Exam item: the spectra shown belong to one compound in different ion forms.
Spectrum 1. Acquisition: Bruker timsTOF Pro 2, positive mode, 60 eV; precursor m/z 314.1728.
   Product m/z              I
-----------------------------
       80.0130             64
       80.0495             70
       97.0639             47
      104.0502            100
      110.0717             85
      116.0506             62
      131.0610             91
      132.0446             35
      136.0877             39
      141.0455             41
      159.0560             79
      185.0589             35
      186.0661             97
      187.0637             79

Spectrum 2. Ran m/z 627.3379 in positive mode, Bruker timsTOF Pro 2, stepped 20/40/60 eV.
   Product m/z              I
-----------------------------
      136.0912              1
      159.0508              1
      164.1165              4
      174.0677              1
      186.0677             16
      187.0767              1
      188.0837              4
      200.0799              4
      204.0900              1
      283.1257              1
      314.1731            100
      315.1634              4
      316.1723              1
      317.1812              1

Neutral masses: 313.1655 from 314.1728 as [M+H]+; 313.1653 from 627.3379 as [2M+H]+.
1. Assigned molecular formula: C15H19N7O
2. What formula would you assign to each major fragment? from the [2M+H]+ precursor, 314.1731 C15H20N7O+, 200.0799 C11H10N3O+, 188.0837 C10H10N3O+, 186.0677 C10H8N3O+, 164.1165 C9H14N3+
3. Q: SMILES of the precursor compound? Cc1noc2ncnc(N3CCC(Cc4nncn4C)CC3)c12
